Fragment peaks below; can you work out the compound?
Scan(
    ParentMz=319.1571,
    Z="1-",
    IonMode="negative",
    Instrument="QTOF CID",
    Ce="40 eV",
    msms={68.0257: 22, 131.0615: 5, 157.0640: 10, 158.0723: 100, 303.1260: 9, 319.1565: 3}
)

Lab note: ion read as [M-H]-, so M = 319.1571 + 1.0073 = 320.1644 Da.
A 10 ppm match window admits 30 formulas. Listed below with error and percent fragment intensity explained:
C16H21FN4O2 -1.5 ppm, 100%
C19H20N4O +2.1 ppm, 100%
C17H25N2O2P -3.1 ppm, 100%
C12H17FN10 +6.9 ppm, 100%
Fragment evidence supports C19H20N4O and C12H17FN10 equally; accepted formula C19H20N4O at +2.1 ppm with RDBE 12.
Main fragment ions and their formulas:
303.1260 C18H15N4O-, loss of CH4
158.0723 C9H8N3-, loss of C10H11NO
68.0257 C2H2N3-, loss of C17H17NO
Substructures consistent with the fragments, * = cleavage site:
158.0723 *c1ccc(-n2cncn2)c(C)c1
68.0257 *n1cncn1
Taken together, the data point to Cc1cc(C(=O)Nc2ccc(C(C)C)cc2)ccc1-n1cncn1 (C19H20N4O).
